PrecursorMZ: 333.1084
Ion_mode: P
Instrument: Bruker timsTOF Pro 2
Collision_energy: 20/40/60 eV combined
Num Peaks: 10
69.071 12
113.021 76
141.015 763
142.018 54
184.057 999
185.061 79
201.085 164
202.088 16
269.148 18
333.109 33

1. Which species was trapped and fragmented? [M+H]+
2. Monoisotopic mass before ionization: 332.1006
3. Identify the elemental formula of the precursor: C14H19F2N2O3S+
4. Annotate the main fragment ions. 184.057 C9H8F2NO+; 141.015 C7H3F2O+; 113.021 C6H3F2+
5. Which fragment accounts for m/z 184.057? C9H8F2NO+
6. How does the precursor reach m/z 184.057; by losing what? C5H11NO2S
7. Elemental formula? C14H18F2N2O3S
8. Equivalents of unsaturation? 6
9. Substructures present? amide, sulfonamide, benzene ring, aryl fluoride
10. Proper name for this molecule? 2,6-difluoro-N-[2-(3-methylcyclobutanesulfonamido)ethyl]benzamide
11. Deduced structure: C1C(C)CC1S(=O)(=O)NCCNC(=O)c1c(F)cccc1F
